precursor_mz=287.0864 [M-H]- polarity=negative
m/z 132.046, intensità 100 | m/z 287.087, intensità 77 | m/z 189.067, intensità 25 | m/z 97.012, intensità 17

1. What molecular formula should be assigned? C15H16N2O2S
2. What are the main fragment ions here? 189.067 C10H9N2O2-; 132.046 C8H6NO-; 97.012 C5H5S-
3. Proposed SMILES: CNC(=O)Cc1ccc(NC(=O)c2sccc2C)cc1
4. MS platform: Bruker timsTOF Pro 2
5. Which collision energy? 20 eV
6. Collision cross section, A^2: 174.4
